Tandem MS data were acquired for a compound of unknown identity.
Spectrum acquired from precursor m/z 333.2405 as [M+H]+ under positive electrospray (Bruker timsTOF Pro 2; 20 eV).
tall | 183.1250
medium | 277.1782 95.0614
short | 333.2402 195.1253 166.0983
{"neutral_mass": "332.2325", "formula": "C17H28N6O", "rdbe": "7", "smiles": "Cc1n[nH]cc1CNC(=O)Nc1cc(C(C)(C)C)nn1C(C)(C)C"}
